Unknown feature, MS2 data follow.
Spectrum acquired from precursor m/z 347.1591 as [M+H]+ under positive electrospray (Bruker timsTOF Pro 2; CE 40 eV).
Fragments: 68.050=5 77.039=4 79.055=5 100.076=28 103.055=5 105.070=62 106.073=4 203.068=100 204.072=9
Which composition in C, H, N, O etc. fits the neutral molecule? C16H21F3N2O3
Which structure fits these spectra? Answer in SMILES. FC(F)(F)COc1cc(C)ccc1CNC(=O)C1CC(OC)CN1
